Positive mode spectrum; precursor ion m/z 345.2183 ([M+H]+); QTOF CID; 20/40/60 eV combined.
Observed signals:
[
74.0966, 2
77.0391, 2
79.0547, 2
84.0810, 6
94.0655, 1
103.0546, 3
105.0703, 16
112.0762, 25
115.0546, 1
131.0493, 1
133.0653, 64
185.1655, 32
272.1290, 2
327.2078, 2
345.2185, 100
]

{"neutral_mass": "344.2100", "precursor_ion": "C20H29N2O3+", "diagnostic_ions": "84.0810 = tetrahydropyridinium (piperidine type)", "formula": "C20H28N2O3", "rdbe": "8", "smiles": "CC(C)N(C)C(=O)C1CCN(C(=O)C2CCc3cccc(O)c32)CC1"}
